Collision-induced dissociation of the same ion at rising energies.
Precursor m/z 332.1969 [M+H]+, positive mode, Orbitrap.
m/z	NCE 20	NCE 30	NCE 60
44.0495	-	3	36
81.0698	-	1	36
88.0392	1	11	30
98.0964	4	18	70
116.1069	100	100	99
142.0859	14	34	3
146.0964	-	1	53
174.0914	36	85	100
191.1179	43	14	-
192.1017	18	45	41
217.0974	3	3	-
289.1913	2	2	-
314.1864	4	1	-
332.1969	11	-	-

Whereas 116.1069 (C6H14NO+) is the most intense fragment under gentle conditions, 174.0914 (C11H12NO+) prevails under harsh ones.
Formula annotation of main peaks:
191.1179 C11H15N2O+; 174.0914 C11H12NO+; 146.0964 C10H12N+; 142.0859 C7H12NO2+; 116.1069 C6H14NO+; 98.0964 C6H12N+; 81.0698 C6H9+; 44.0495 C2H6N+
Molecular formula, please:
C18H25N3O3
Compound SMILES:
O=C(NCc1cccc(N2CCCC2=O)c1)N1CCCC(CO)C1
